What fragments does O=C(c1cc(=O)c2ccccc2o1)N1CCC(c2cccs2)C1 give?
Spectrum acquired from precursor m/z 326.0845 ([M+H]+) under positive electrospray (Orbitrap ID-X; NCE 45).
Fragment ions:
58.9948|0.12; 91.0540|0.09; 97.0104|0.34; 103.0539|0.17; 111.0261|0.09
123.0260|0.20; 131.0487|0.11; 135.0261|0.14; 137.0417|1.00; 147.0437|0.86
152.0524|0.13; 159.0437|0.24; 173.0231|0.23; 174.0548|0.13; 202.0496|0.36
326.0839|0.25
